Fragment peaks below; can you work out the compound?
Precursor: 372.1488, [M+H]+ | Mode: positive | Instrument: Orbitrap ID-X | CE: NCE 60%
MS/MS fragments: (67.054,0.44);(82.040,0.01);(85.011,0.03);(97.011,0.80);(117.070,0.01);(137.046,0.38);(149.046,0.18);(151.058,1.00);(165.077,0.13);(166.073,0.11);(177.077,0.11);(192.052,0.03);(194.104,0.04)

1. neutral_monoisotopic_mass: 371.1416
2. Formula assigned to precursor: C18H22N5O2S+
3. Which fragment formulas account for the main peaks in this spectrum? 151.058 C9H11S+, 97.011 C5H5S+, 67.054 C5H7+
4. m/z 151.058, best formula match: C9H11S+
5. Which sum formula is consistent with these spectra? C18H21N5O2S
6. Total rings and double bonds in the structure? 11
7. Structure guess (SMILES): CCOc1nccn2c(CNC(=O)C3(c4cccs4)CCCC3)nnc12
